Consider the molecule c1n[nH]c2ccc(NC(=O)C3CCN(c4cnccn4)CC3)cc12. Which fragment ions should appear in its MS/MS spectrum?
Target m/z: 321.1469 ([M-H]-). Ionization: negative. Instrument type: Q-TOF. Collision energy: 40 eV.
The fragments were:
strong (>30%): 321.1488 132.0568 94.0414 158.0359 131.0489
medium (5-30%): 105.0467 104.0508 103.0426 160.0873 226.0989 188.0825
weak (<5%): 162.1037 214.1001 158.0708 91.0306
